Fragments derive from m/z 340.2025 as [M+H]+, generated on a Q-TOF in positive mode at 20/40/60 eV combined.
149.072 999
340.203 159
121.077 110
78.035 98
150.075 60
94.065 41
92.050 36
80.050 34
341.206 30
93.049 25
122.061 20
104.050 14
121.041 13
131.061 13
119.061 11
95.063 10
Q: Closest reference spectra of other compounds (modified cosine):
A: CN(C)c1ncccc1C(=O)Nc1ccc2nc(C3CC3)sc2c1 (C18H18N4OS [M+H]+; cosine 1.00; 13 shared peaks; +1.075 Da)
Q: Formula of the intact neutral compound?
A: C20H25N3O2
Q: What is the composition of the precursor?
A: C20H26N3O2+
Q: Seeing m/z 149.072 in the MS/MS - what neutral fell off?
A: C12H17NO
Q: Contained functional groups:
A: amide, benzene ring, pyridine, piperidine
Q: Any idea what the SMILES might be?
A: CN(C)c1ncccc1C(=O)N1CCC(OCc2ccccc2)CC1
Q: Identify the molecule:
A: 3-[4-(benzyloxy)piperidine-1-carbonyl]-N,N-dimethylpyridin-2-amine
